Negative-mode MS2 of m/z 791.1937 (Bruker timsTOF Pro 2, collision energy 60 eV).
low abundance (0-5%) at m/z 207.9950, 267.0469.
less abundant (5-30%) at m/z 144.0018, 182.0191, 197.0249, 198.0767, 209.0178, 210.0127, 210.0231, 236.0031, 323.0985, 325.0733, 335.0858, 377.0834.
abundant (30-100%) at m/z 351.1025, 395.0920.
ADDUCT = [2M-H]-
FORMULA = C17H18ClFN4O4
SMILES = C(=O)(c1nnn(-c2ccc(F)c(Cl)c2)c1C)N(CC(=O)O)C1CCOCC1
